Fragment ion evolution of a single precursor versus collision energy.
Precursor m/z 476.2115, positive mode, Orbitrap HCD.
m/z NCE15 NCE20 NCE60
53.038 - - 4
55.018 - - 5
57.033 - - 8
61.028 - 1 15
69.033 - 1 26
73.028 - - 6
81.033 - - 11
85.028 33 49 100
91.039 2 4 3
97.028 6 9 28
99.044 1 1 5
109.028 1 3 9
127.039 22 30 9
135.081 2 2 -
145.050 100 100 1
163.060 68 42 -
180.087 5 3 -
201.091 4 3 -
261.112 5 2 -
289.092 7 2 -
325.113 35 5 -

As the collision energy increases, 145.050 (C6H9O4+) gives way to 85.028 (C4H5O2+) as the dominant ion.
1. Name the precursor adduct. [M+NH4]+
2. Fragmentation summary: 325.113 C12H21O10+, 163.060 C6H11O5+, 145.050 C6H9O4+, 127.039 C6H7O3+, 97.028 C5H5O2+, 85.028 C4H5O2+, 81.033 C5H5O+, 69.033 C4H5O+
3. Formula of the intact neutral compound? C21H30O11
4. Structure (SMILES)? C=CCc1ccc(OC2OC(COC3OC(CO)C(O)C(O)C3O)C(O)C(O)C2O)cc1
5. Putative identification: 2-(hydroxymethyl)-6-[[3,4,5-trihydroxy-6-(4-prop-2-enylphenoxy)oxan-2-yl]methoxy]oxane-3,4,5-triol
